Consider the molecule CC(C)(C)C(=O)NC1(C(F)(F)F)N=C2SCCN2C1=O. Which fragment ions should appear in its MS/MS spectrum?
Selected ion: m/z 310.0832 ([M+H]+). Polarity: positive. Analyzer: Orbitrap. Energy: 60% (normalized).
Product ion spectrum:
41.038;34 = C3H5+
57.070;1000 = C4H9+
129.011;258 = C4H5N2OS+
143.006;25 = C5HF2N2O+
156.009;87
156.985;34
